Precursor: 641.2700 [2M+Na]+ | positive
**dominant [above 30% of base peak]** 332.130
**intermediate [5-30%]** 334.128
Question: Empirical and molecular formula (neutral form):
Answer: C16H23NO3S
Question: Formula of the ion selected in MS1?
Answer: C32H46N2NaO6S2+
Question: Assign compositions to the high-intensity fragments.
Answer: 332.130 C16H23NNaO3S+
Question: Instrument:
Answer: Bruker timsTOF Pro 2
Question: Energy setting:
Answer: 40 eV
Question: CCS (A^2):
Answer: 265.0
